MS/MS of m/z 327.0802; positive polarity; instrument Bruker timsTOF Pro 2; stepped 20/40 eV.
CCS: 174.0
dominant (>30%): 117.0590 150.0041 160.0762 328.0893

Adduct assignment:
[M+H-H2O]+
Which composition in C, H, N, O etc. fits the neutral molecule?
C17H16N2O4S
What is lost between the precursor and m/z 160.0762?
C7H5NO2S
Index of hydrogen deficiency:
11
Structure, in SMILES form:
N#Cc1ccc(S(=O)(=O)Nc2ccc(CCCC(=O)O)cc2)cc1
